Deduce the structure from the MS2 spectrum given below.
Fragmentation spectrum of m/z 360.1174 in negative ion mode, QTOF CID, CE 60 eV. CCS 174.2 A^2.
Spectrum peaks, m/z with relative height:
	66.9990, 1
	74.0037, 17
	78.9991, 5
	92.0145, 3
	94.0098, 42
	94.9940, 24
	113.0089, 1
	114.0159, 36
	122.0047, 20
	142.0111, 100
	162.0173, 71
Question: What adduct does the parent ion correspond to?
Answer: [M-H]-
Question: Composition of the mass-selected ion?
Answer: C15H17F3N3O4-
Question: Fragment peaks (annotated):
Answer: 162.0173 C6H3F3NO-, 142.0111 C6H2F2NO-, 122.0047 C6HFNO-, 114.0159 C5H2F2N-, 74.0037 C5N-
Question: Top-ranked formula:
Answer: C15H18F3N3O4
Question: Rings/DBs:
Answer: 7
Question: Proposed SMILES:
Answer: CNC(=O)C1(COC)CCCN1C(=O)c1ccc(C(F)(F)F)c(=O)[nH]1
